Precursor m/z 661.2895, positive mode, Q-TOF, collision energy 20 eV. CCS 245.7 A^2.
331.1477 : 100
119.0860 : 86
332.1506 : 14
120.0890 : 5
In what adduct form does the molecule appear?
[2M+H]+
Mass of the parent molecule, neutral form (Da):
330.1402
Predicted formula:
C18H22N2O2S
Assign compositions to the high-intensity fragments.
331.1477 C18H23N2O2S+, 119.0860 C9H11+
Which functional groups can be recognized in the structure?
aniline nitrogen, sulfonamide, benzene ring
Candidate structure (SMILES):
Cc1ccc(CNc2cccc(S(=O)(=O)NC3CC3)c2)cc1C
